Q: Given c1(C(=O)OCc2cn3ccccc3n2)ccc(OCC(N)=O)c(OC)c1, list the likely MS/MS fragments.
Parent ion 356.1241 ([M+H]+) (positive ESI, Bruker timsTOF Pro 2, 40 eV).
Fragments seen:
Big peaks [> 30 %]: 131.0608. Mid-size peaks [5–30 %]: 105.0453 / 151.0398. Small peaks [≤ 5 %]: 78.0345.
Ion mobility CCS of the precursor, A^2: 192.5
